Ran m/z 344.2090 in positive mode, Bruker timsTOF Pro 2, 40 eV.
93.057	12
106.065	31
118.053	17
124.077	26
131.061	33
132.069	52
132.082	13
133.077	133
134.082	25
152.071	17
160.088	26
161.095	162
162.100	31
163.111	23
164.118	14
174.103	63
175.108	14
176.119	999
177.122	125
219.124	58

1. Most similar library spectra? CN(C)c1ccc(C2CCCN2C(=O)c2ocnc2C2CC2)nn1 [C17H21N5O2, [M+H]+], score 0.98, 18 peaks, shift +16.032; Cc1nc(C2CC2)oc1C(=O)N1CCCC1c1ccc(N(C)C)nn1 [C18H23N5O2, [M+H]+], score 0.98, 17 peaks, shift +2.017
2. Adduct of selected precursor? [M+H]+
3. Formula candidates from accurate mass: C12H31Cl2N7 (-0.2 ppm), C15H26FN5O3 (-0.7 ppm), C18H25N5O2 (+2.6 ppm); 28 CHNOPSFCl formulas within 10 ppm
4. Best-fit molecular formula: C18H25N5O2
5. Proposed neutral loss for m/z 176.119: C8H12N2O2
6. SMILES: CCCc1nc(C)c(C(=O)N2CCCC2c2ccc(N(C)C)nn2)o1
